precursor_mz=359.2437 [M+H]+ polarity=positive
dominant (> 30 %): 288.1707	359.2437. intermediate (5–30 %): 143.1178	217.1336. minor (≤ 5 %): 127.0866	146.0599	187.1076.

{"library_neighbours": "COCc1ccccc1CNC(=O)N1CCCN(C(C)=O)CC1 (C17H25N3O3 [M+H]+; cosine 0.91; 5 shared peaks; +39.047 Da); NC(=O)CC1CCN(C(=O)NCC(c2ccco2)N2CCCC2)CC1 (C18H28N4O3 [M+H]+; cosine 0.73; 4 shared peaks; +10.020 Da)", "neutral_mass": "358.2369", "formula": "C20H30N4O2", "fragments": "288.1707 C16H22N3O2+, 217.1336 C13H17N2O+, 146.0599 C9H8NO+, 143.1178 C7H15N2O+, 127.0866 C6H11N2O+", "groups": "amide, tertiary amine, urea, benzene ring, pyrrolidine", "smiles": "CC(=O)N1CCCN(C(=O)NCC(c2ccccc2)N2CCCC2)CC1", "instrument": "Orbitrap ID-X", "collision_energy": "NCE 20"}
